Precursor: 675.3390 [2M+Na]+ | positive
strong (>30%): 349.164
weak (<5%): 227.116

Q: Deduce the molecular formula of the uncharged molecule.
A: C18H22N4O2
Q: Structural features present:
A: amide, pyridine
Q: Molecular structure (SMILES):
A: CCCC(C)(CNC(=O)c1ccccn1)NC(=O)c1ccccn1
Q: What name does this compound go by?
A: N-{2-methyl-1-[(pyridin-2-yl)formamido]pentan-2-yl}pyridine-2-carboxamide
Q: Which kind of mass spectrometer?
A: Bruker timsTOF Pro 2
Q: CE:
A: 60 eV
Q: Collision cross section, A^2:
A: 264.1
